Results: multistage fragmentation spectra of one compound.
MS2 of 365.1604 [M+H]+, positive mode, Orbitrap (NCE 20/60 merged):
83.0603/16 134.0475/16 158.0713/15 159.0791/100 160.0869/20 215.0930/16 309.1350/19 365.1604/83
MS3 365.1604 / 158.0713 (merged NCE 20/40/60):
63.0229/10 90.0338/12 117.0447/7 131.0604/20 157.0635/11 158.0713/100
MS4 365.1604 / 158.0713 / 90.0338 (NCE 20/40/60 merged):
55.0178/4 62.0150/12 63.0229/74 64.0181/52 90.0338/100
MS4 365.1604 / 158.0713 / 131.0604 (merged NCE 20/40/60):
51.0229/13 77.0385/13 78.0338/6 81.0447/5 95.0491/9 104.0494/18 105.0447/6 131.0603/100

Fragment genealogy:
C20H21N4O3+, minus C11H13NO3 gives C9H8N3+, minus C3H4N2 gives C6H4N+
C20H21N4O3+, minus C11H13NO3 gives C9H8N3+, minus CHN gives C8H7N2+
{"formula": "C20H20N4O3", "smiles": "C1COc2ccc(CCNC(=O)c3cc(-n4ccnc4C)ccn3)cc2O1", "name": "N-[2-(2,3-dihydro-1,4-benzodioxin-6-yl)ethyl]-4-(2-methyl-1H-imidazol-1-yl)pyridine-2-carboxamide"}
